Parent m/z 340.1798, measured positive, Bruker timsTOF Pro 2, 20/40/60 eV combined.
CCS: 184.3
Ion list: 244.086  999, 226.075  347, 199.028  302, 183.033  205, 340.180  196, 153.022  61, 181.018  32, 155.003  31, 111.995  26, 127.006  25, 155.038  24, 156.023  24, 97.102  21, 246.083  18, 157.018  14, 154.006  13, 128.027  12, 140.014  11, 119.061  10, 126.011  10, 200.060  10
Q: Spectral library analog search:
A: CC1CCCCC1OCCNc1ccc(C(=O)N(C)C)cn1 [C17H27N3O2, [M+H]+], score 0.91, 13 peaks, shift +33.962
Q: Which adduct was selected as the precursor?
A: [M+H]+
Q: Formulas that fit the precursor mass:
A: C13H19F2N9 (-1.8 ppm), C17H26ClN3O2 (+3.4 ppm), C12H26FN5O3S (-4.5 ppm); 32 CHNOPSFCl formulas within 10 ppm
Q: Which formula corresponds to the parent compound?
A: C17H26ClN3O2
Q: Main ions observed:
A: 226.075 C10H13ClN3O+, 199.028 C8H8ClN2O2+, 183.033 C8H8ClN2O+, 181.018 C8H6ClN2O+, 153.022 C7H6ClN2+
Q: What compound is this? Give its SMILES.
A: N(CCOC1CCCCCC1)c1ncc(C(=O)N(C)C)cc1Cl
